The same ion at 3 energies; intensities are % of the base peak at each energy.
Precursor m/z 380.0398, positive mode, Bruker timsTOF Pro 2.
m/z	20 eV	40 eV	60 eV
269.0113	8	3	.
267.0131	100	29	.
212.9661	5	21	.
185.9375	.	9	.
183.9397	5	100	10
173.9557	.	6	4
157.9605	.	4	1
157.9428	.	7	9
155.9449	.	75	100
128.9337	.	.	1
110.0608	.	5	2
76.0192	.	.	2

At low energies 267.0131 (C11H12BrN2O+) dominates the spectrum; 155.9449 (C5H3BrN+) does so at high energies.
Question: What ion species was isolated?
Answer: [M+H]+
Question: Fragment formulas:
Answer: 267.0131 C11H12BrN2O+; 212.9661 C7H6BrN2O+; 183.9397 C6H3BrNO+; 155.9449 C5H3BrN+
Question: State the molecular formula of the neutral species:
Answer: C16H15BrFN3O2
Question: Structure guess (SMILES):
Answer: c1cnc(C(=O)N2CCCC(Oc3ncccc3F)C2)c(Br)c1
Question: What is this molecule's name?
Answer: 2-{[1-(3-bromopyridine-2-carbonyl)piperidin-3-yl]oxy}-3-fluoropyridine
